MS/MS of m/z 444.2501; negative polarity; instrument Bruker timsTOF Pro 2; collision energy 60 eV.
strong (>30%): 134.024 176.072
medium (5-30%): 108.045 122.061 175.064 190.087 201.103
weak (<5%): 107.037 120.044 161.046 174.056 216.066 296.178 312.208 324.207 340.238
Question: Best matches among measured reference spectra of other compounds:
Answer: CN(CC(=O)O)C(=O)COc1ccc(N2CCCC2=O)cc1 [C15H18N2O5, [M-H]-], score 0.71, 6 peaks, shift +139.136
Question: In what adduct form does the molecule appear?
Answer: [M+HCOO]-
Question: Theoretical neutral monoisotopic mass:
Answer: 399.2522
Question: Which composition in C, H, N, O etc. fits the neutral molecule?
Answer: C23H33N3O3
Question: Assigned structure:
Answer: C1CC1C(=O)Nc1cccc(OCC(=O)NC(C)C2CCCN(C3CCC3)C2)c1
Question: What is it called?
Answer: N-[3-({[1-(1-cyclobutylpiperidin-3-yl)ethyl]carbamoyl}methoxy)phenyl]cyclopropanecarboxamide
